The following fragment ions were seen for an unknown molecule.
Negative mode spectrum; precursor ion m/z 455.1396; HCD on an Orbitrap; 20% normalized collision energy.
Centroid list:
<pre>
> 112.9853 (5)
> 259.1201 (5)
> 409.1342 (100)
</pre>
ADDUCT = [M+HCOO]-
FORMULA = C21H22N4O3S
GROUPS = amide; ketone; methoxy; thioether; benzene ring
SMILES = CCn1c(CNC(=O)c2ccc(OC)cc2)nnc1SCC(=O)c1ccccc1
